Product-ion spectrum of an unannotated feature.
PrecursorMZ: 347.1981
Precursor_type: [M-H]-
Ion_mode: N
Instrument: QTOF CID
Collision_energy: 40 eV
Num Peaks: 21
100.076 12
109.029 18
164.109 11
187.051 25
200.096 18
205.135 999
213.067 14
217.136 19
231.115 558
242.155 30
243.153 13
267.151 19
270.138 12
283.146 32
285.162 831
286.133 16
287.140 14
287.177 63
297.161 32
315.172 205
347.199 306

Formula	C19H28N2O4
Smiles	COC1(C(=O)Nc2cc(NC(=O)C(C)(C)C)ccc2C)CCOCC1
